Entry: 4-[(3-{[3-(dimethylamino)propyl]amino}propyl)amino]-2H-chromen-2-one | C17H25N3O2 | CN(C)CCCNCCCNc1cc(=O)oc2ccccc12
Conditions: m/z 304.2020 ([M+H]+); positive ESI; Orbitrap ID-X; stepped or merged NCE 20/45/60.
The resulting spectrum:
304.202:999[C17H26N3O2+] 86.096:610[C5H12N+] 58.065:418[C3H8N+] 259.144:153[C15H19N2O2+] 84.081:123[C5H10N+] 98.096:86[C6H12N+] 70.065:76[C4H8N+] 202.086:71[C12H12NO2+]
